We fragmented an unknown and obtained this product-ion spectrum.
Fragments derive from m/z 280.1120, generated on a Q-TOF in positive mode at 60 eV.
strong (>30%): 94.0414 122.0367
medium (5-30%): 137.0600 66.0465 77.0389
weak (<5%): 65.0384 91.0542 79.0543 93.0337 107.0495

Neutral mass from [M+H]+: 280.1120 - 1.0073 = 279.1047 Da.
Accurate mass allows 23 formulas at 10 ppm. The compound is C13H17N3O2S (+2.1 ppm, 7 rings plus double bonds).
Annotated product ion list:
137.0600 C8H9O2+, loss of C5H9N3S
77.0389 C6H5+, loss of C7H13N3O2S; phenyl
66.0465 C5H6+, loss of C8H12N3O2S
Cleaved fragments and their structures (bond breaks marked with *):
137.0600 *Cc1ccc(OC)c(O)c1
Candidate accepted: CCCc1nnc(NCc2ccc(OC)c(O)c2)s1, C13H17N3O2S.
